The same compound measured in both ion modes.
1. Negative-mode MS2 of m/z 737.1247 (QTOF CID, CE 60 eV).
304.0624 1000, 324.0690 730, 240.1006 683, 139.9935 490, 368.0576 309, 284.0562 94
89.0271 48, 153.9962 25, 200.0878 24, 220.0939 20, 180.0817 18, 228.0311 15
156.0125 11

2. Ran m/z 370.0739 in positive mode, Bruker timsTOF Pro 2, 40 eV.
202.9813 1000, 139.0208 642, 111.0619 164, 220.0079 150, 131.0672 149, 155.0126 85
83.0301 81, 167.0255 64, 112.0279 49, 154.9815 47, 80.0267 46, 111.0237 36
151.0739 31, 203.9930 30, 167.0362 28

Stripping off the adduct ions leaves 369.0660 from 737.1247 as [2M-H]-, 369.0666 from 370.0739 as [M+H]+.
Question: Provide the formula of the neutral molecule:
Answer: C14H15F4NO4S
Question: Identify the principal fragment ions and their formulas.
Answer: from the [2M-H]- precursor, 304.0624 C13H13F3NO2S-, 284.0562 C13H12F2NO2S-
Question: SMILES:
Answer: O=C(O)c1ccc(S(=O)(=O)NC2CCCCC2C(F)(F)F)c(F)c1
